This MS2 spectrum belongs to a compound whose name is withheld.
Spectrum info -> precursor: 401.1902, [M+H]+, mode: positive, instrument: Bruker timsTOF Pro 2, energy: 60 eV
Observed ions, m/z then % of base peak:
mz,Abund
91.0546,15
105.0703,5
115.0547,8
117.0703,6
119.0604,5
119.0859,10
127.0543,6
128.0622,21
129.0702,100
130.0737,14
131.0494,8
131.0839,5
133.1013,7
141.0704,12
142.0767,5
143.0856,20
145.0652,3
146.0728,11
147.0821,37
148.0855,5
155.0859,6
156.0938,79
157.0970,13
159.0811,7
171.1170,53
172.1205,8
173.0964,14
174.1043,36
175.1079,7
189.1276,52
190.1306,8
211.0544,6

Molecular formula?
C22H28N2O3S
Which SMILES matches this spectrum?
CC(C)c1ccc(C(=O)Nc2ccc(N3CCCS3(=O)=O)cc2)c(C(C)C)c1
